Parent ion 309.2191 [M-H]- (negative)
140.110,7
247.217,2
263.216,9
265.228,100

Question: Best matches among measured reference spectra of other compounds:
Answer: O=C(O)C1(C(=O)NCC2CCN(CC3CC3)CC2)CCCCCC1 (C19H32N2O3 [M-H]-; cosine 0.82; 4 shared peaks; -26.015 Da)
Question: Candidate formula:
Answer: C17H30N2O3
Question: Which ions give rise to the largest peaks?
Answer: 263.216 C16H27N2O-, 140.110 C8H14NO-
Question: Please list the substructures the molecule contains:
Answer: carboxylic acid; amide; tertiary amine; piperidine
Question: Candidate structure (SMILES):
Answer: CC(NC(=O)C1(C(=O)O)CCCCCC1)C1CCN(C)CC1
Question: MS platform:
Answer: Bruker timsTOF Pro 2
Question: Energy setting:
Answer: 20/40 eV combined
Question: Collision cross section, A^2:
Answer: 183.3
